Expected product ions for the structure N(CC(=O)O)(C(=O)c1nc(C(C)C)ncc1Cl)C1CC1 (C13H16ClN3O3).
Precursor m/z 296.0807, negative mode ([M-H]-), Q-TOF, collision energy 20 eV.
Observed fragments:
strong (>30%): 169.0539 188.1197 [C11H14N3-]
medium (5-30%): 155.0382 [C7H8ClN2-] 224.0966 [C11H15ClN3-] 296.0835 [C13H15ClN3O3-]
weak (<5%): 173.0953 224.0888
Collision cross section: 168.4
